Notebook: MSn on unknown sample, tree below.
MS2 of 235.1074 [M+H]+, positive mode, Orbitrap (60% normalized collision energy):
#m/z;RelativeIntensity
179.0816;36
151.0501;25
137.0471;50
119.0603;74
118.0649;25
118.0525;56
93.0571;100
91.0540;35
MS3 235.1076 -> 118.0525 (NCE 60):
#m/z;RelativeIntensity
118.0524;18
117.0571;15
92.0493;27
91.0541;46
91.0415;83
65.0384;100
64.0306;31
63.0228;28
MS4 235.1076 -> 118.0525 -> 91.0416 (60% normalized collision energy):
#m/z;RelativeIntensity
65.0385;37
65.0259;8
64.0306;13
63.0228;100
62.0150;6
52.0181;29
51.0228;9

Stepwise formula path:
C12H15N2O3+ -(C5H9O3)-> C7H6N2+ -(CHN)-> C6H5N+
Give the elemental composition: C12H14N2O3. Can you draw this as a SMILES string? CC1Nc2ccc(C(=O)O)cc2NC(=O)C1C.
